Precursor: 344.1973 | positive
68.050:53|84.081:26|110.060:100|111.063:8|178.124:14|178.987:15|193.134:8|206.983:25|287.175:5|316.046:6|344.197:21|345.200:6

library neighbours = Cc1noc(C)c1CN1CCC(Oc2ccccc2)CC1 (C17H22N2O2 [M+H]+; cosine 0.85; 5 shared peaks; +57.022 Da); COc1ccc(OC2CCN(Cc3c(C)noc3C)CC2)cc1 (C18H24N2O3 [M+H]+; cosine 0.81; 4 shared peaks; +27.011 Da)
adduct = [M+H]+
formula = C19H25N3O3
groups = urea; benzene ring
smiles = C(c1c(C)noc1C)N(C)C(=O)NC1CCCC1Oc1ccccc1
instrument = Bruker timsTOF Pro 2
collision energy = 20/40/60 eV combined
ccs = 181.6
